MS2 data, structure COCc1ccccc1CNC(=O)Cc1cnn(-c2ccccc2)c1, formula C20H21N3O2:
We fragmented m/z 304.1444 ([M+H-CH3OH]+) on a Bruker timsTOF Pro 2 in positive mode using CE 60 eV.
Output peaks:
• 157.0764=45
• 156.0688=12
• 155.0611=12
• 142.0528=22
• 140.0493=17
• 130.0656=52
• 128.0499=50
• 120.0811=57
• 117.0577=36
• 115.0543=9
• 104.0496=30
• 103.0546=34
• 101.0388=7
• 93.0701=58
• 91.0546=46
• 77.0385=100
CCS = 177.2
